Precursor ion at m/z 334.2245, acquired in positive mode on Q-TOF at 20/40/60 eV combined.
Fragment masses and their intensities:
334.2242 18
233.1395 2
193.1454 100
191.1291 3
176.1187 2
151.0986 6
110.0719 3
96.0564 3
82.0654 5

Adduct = [M+H]+
Formula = C17H27N5O2
Groups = amide; piperidine
Smiles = C1CC1n1cnnc1C1CCN(C(=O)CNC(=O)C(C)(C)C)CC1
